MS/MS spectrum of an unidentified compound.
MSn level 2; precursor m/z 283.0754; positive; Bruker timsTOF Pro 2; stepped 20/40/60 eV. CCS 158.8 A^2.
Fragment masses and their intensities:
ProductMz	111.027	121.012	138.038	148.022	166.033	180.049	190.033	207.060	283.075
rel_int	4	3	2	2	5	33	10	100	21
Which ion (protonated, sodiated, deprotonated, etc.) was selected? [M+H]+
Q: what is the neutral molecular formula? C12H14N2O4S
Which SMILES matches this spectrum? C(OCc1nc(=O)c2c(CC)c(C)sc2[nH]1)C(=O)O
